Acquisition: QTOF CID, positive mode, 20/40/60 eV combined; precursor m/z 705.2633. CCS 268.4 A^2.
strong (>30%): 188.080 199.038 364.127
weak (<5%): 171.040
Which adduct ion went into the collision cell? [2M+Na]+. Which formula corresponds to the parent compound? C18H19N3O4. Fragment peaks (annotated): 364.127 C18H19N3NaO4+; 199.038 C10H8NaO3+; 188.080 C8H11N3NaO+. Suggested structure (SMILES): [nH]1nc(C(=O)NC(C(=O)O)c2ccc3c(c2)CCO3)c2c1CCCC2.
